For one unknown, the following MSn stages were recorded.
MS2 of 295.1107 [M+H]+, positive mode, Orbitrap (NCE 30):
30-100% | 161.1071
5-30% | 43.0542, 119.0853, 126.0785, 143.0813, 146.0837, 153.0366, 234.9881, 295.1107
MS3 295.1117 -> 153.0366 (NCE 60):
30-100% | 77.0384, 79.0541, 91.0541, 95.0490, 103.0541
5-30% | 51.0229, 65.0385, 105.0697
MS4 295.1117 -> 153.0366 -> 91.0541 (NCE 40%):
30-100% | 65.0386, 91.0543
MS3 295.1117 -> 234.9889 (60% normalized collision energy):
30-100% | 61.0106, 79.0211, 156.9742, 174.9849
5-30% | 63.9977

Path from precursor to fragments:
C14H19N2O3S+ -(C6H10N2O2)-> C8H9OS+ -(CH2OS)-> C7H7+
What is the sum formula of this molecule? C14H18N2O3S
Structure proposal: Cc1ccc(S(=O)(=O)Cc2noc(C(C)C)n2)cc1C
